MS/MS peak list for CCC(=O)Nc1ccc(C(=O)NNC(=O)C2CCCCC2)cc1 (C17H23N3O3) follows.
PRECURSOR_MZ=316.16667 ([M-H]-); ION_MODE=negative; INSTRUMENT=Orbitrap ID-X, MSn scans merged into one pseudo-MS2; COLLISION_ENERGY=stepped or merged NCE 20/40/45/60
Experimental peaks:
strong (>30%): 92.05053 [C6H6N-] 148.07658 [C9H10NO-] 206.09294 [C10H12N3O2-] 316.16634 [C17H22N3O3-]
medium (5-30%): 41.99825 [CNO-] 127.07641 135.05630 [C7H7N2O-] 167.08222 [C8H11N2O2-] 191.08219 [C10H11N2O2-]
weak (<5%): 57.00917 [CHN2O-] 117.04574 [C7H5N2-] 126.09225 [C7H12NO-]
